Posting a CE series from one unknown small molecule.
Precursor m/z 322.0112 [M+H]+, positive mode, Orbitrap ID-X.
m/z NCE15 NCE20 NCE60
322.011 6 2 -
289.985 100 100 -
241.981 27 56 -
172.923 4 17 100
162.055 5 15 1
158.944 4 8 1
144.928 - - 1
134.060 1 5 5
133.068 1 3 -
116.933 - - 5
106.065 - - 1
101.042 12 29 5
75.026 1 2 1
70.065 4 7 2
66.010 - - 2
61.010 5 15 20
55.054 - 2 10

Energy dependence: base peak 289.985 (C10H13BrNO2S+) at low CE -> 172.923 (C5H2BrO2+) at high CE.
FRAGMENTS	289.985 C10H13BrNO2S+, 241.981 C9H9BrNO2+, 172.923 C5H2BrO2+, 162.055 C9H8NO2+, 101.042 C5H9S+, 61.010 C2H5S+, 55.054 C4H7+
FORMULA	C11H16BrNO3S
SMILES	COC(CCSC)CNC(=O)c1ccc(Br)o1
